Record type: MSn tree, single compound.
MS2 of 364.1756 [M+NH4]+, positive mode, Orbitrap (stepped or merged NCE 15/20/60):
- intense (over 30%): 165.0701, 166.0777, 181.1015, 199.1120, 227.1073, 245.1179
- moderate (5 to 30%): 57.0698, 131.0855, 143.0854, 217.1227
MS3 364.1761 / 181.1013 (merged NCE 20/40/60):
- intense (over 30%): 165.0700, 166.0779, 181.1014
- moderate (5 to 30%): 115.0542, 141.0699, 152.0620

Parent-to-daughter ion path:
C19H26NO6+, minus C5H13NO6 gives C14H13+
1. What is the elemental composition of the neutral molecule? C19H22O6
2. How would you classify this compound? Prenol lipids / Terpene lactones
3. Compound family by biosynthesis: Terpenoids; Sesquiterpenoids; Guaiane sesquiterpenoids
4. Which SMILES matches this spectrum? C=C(CO)C(=O)OC1CC(=C)C2CC(O)C(=C)C2C2OC(=O)C(=C)C12
5. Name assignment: Cynaropicrin
